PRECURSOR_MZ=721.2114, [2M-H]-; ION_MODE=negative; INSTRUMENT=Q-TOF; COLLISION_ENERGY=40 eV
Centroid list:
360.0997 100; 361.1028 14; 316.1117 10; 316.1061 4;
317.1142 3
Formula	C19H20ClNO4
Smiles	c1cc(C(=O)O)c(Cl)cc1CN(CC)CC1COc2ccccc2O1
